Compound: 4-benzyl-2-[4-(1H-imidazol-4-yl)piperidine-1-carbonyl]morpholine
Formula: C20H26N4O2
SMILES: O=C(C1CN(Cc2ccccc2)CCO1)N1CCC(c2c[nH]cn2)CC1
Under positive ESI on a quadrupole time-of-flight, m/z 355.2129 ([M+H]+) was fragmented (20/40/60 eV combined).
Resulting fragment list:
strong (>30%): 91.0549 [C7H7+] 355.2136 [C20H27N4O2+]
medium (5-30%): 152.1190 [C8H14N3+] 176.1080 [C11H14NO+]
weak (<5%): 135.0930 [C8H11N2+] 150.1033 [C8H12N3+] 178.0985 [C9H12N3O+] 236.1642 242.1659
CCS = 188.1
